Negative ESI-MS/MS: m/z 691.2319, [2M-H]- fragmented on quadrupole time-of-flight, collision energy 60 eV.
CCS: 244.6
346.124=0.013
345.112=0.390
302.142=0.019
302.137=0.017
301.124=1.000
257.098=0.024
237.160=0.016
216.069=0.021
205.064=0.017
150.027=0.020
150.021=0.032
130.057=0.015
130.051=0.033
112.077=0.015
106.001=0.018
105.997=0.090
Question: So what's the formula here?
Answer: C14H22N2O6S
Question: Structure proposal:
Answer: O=C(O)C1CN(S(=O)(=O)C2CN(C(=O)C3CCCC3)C2)CCO1
